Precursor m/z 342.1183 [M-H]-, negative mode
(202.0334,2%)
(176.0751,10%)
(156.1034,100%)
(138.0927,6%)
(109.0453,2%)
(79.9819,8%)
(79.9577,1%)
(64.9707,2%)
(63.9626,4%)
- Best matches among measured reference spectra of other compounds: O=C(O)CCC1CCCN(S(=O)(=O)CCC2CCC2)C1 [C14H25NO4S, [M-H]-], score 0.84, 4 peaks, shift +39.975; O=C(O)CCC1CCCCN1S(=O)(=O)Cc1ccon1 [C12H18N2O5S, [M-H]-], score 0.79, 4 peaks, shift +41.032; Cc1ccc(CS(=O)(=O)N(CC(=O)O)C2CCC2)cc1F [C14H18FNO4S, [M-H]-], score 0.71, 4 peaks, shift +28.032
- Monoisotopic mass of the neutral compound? 343.1254
- Formula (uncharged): C16H22FNO4S
- Interpret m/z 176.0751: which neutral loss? C9H7FO2
- How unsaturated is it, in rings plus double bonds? 6
- What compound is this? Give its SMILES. Cc1cc(F)ccc1CS(=O)(=O)NC1CCCCC1CC(=O)O
- MS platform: Bruker timsTOF Pro 2
- Collision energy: 40 eV
- CCS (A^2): 176.2
